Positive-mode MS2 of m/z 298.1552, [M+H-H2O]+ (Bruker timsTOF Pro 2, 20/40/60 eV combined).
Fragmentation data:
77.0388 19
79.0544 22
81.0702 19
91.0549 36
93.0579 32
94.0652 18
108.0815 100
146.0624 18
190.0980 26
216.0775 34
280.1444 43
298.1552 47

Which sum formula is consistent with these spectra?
C17H21N3O3
Enter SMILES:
Cc1ccc(NC(=O)Cc2noc(CC3(O)CCCC3)n2)cc1
